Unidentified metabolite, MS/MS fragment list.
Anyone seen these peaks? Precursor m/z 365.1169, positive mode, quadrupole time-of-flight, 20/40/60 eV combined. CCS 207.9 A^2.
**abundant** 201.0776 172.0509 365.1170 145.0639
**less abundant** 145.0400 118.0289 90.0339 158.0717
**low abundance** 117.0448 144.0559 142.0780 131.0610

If [M+H]+ is correct, the neutral compound is 365.1169 - 1.0073 = 364.1096 Da.
My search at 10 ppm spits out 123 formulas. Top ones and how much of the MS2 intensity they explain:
C15H14F2N6O3 +0.2 ppm, 100%
C13H16F4N6S +0.8 ppm, 100%
C20H17ClN4O +1.5 ppm, 100%
Product-ion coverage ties C20H17ClN4O with C15H14F2N6O3; formula assigned as C20H17ClN4O (+1.5 ppm, RDBE 14).
Sub-formulas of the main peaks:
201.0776 C10H9N4O+, loss of C10H9Cl
172.0509 C9H6N3O+, loss of C11H12ClN
145.0639 C10H9O+, loss of C10H9ClN4
144.0559 C8H6N3+, loss of C12H12ClNO
118.0289 C7H4NO+, loss of C13H14ClN3
90.0339 C6H4N+, loss of C14H14ClN3O
Confirmed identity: 4-(3-chlorophenyl)-1-[4-(1H-1,2,4-triazol-1-yl)benzoyl]-1,2,3,6-tetrahydropyridine, C20H17ClN4O, O=C(c1ccc(-n2cncn2)cc1)N1CC=C(c2cccc(Cl)c2)CC1
